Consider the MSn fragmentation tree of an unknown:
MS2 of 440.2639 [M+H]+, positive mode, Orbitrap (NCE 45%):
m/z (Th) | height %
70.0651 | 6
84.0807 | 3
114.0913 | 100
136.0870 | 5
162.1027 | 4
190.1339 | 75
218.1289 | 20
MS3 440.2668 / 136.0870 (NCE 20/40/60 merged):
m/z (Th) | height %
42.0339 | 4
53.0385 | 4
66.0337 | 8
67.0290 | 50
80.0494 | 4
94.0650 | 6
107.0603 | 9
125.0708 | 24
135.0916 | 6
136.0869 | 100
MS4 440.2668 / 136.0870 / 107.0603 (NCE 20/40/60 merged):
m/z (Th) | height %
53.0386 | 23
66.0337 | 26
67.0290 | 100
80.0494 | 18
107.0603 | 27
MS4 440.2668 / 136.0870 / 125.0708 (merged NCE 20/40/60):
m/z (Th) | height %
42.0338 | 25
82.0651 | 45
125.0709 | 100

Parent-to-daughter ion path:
C24H34N5O3+, minus C17H24N2O3 gives C7H10N3+, minus CH3N gives C6H7N2+
1. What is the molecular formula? C24H33N5O3
2. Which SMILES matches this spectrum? Cc1cc(C)nc(N2CCCC(C(=O)Nc3ccccc3OCCN3CCOCC3)C2)n1
3. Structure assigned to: EiM08-38574
